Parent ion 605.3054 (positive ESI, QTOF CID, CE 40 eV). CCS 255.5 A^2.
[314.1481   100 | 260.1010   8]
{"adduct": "[2M+Na]+", "formula": "C15H21N3O3", "precursor_ion": "C30H42N6NaO6+", "fragments": "314.1481 C15H21N3NaO3+, 260.1010 C11H15N3NaO3+", "smiles": "CC1COCCN(C(=O)c2cnc(OCC3CC3)cn2)C1", "name": "4-[5-(cyclopropylmethoxy)pyrazine-2-carbonyl]-6-methyl-1,4-oxazepane"}
